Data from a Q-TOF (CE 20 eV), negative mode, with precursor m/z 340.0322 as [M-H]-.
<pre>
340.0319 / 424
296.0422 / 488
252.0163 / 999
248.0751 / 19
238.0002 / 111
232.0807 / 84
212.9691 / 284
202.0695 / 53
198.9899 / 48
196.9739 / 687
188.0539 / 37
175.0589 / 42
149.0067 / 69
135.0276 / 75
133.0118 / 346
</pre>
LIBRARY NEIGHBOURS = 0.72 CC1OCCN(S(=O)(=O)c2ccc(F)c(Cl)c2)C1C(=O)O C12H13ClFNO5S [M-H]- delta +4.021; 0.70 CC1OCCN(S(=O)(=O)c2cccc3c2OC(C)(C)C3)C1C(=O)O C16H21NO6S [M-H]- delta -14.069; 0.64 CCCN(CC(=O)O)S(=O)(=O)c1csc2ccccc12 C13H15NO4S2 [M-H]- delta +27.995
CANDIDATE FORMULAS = C14H15NO5S2 (+0.9 ppm), C10H11F3N3O5P (+1.9 ppm), C11H17Cl2N3O3S (+7.9 ppm), C17H9ClFN3O2 (+8.0 ppm); 106 CHNOPSFCl formulas within 10 ppm
FORMULA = C14H15NO5S2
SMILES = CC1OCCN(S(=O)(=O)c2csc3ccccc23)C1C(=O)O
